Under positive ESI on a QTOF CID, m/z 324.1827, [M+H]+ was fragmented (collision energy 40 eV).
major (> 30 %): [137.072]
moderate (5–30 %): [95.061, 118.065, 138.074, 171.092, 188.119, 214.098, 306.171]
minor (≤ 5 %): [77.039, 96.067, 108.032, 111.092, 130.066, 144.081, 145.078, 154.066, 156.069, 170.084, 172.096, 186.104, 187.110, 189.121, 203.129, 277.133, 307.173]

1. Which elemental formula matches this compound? C18H21N5O
2. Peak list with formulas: 306.171 C18H20N5+; 214.098 C12H12N3O+; 188.119 C11H14N3+; 171.092 C11H11N2+; 137.072 C7H9N2O+; 95.061 C5H7N2+
3. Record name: N-(3,5-dimethyl-1-phenyl-1H-pyrazol-4-yl)-3-propyl-1H-pyrazole-5-carboxamide
4. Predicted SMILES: CCCc1cc(C(=O)Nc2c(C)nn(-c3ccccc3)c2C)[nH]n1
